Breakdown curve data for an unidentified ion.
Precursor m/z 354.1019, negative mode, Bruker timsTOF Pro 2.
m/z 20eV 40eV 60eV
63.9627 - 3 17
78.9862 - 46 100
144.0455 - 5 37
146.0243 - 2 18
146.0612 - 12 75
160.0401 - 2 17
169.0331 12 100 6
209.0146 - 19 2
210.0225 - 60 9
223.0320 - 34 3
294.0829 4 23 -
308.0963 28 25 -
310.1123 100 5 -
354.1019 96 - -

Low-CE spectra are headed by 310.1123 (C15H20NO4S-); high-CE spectra are headed by 78.9862 (CH3O2S-).
Question: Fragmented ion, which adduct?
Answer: [M-H]-
Question: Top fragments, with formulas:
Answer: 310.1123 C15H20NO4S-, 308.0963 C15H18NO4S-, 294.0829 C14H16NO4S-, 223.0320 C10H9NO3S-, 210.0225 C9H8NO3S-, 169.0331 C8H9O2S-, 160.0401 C9H6NO2-, 146.0612 C9H8NO-
Question: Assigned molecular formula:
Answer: C16H21NO6S
Question: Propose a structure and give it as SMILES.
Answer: Cc1ccc(S(C)(=O)=O)cc1C(=O)N(CC(=O)O)C1CCOCC1
